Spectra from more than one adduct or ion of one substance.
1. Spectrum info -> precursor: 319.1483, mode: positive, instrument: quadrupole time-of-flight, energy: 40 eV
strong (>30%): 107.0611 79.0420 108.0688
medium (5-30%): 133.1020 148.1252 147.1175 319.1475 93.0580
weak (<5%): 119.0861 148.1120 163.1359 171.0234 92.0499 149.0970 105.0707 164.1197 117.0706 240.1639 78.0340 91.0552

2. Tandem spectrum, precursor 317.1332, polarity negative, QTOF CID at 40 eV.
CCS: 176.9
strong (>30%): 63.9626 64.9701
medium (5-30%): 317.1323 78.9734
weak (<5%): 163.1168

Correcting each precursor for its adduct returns 318.1410 from 319.1483 as [M+H]+; 318.1405 from 317.1332 as [M-H]-.
Formula: C17H22N2O2S
Fragments: from the [M+H]+ precursor, 148.1252 C11H16+, 133.1020 C10H13+, 108.0688 C6H8N2+, 107.0611 C6H7N2+, 79.0420 C5H5N+
Smiles: Cc1c(C)c(C)c(S(=O)(=O)NCc2cccnc2)c(C)c1C
